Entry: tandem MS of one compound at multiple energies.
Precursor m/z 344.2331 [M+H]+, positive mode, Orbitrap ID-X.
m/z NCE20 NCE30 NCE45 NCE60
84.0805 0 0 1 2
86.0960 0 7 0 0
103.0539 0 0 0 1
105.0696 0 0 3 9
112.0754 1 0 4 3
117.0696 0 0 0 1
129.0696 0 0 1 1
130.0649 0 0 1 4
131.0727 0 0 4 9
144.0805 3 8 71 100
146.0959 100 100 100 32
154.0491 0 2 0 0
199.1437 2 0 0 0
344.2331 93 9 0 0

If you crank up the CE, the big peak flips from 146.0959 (C10H12N+) to 144.0805 (C10H10N+).
formula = C20H29N3O2
smiles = CC(C)C(=O)N1CCC(C(=O)NC2CN(C)Cc3ccccc32)CC1
